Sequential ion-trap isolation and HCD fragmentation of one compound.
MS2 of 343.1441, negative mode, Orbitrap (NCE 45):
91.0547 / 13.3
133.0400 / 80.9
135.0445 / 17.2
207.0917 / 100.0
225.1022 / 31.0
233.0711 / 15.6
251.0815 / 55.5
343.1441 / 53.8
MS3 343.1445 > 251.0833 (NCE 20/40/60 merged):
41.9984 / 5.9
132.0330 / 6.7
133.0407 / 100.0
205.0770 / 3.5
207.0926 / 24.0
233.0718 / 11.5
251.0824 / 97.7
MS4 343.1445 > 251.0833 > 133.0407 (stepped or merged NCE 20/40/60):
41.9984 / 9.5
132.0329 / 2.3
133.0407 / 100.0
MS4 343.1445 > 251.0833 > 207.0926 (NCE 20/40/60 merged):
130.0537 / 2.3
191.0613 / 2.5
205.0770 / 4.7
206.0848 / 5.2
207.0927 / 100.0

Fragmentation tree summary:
C22H19N2O2- -(C7H8)-> C15H11N2O2- -(C8H6O)-> C7H5N2O-
C22H19N2O2- -(C7H8)-> C15H11N2O2- -(CO2)-> C14H11N2-
How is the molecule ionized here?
[M-H]-
Write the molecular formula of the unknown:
C22H20N2O2
Best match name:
2-methyl-N-{2-[(2-methylbenzoyl)amino]phenyl}benzamide
Putative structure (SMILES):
C(=O)(Nc1ccccc1NC(=O)c1ccccc1C)c1ccccc1C
